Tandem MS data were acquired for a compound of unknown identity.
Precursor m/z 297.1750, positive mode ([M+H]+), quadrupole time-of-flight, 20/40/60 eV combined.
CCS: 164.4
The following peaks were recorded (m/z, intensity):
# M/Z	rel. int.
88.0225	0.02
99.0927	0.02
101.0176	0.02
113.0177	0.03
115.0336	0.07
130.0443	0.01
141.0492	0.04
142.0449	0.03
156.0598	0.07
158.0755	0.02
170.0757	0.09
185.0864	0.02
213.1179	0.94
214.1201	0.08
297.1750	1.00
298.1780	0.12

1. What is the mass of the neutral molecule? 296.1671
2. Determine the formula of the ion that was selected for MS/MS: C14H25N4OS+
3. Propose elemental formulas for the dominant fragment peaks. 213.1179 C9H17N4S+; 170.0757 C7H12N3S+; 156.0598 C6H10N3S+; 141.0492 C6H9N2S+; 115.0336 C4H7N2S+
4. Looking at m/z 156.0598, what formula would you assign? C6H10N3S+
5. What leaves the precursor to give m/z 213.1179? C5H8O
6. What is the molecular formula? C14H24N4OS
7. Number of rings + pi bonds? 5
8. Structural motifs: amide, aniline nitrogen
9. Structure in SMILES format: CCCCC(=O)N1CCCN(c2nc(CC)ns2)CC1
